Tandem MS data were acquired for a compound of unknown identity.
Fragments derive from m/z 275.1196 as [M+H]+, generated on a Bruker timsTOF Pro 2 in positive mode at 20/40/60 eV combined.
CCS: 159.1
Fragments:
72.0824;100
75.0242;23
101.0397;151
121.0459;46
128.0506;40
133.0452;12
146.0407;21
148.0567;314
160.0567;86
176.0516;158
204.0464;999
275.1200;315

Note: [M+H]+ assumed; M = 275.1196 - 1.0073 = 274.1123 Da.
Candidates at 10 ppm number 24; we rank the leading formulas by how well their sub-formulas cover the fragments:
C6H17F2N6O2P +1.7 ppm, 95%
C15H15FN2O2 +2.1 ppm, 95%
C8H12F2N8O +7.7 ppm, 95%
C7H19FN4O4S +4.4 ppm, 82%
Coverage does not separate C15H15FN2O2 from C8H12F2N8O; the formula is C15H15FN2O2 (+2.1 ppm, RDBE 9).
Peak-by-peak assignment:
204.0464 C11H7FNO2+, loss of pyrrolidine (C4H9N)
176.0516 C10H7FNO+, loss of C5H9NO
160.0567 C10H7FN+, loss of C5H9NO2
148.0567 C9H7FN+, loss of C6H9NO2
72.0824 C4H10N+, loss of C11H6FNO2
Possible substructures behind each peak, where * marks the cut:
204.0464 *C(=O)c1c[nH]c2c(C)cc(F)cc2c1=O
176.0516 *c1c[nH]c2c(C)cc(F)cc2c1=O
72.0824 *N1CCCC1
Answer: C15H15FN2O2, Cc1cc(F)cc2c(=O)c(C(=O)N3CCCC3)c[nH]c12
